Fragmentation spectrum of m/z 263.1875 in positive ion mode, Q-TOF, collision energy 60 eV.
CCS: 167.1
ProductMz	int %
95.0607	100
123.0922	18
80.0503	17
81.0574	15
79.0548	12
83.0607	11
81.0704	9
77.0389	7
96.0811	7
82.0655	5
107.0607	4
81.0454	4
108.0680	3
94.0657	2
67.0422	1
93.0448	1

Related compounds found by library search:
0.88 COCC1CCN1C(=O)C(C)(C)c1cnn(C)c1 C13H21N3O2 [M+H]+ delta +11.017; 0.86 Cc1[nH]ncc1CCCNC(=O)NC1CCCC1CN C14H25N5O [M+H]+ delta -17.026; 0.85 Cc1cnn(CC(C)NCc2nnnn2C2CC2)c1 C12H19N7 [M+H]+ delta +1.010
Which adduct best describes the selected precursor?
[M+H]+
Formula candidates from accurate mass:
C11H23FN4O2 (-1.1 ppm), C12H27N2O2P (-3.0 ppm), C14H22N4O (+3.3 ppm), C13H27ClN2O (-3.7 ppm), C7H19FN10 (+9.2 ppm); 8 CHNOPSFCl formulas within 10 ppm
Which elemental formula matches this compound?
C14H22N4O
Which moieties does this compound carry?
urea; pyrazole
Structure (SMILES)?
CC(Cc1cnn(C)c1)NC(=O)NC1CC2CC2C1
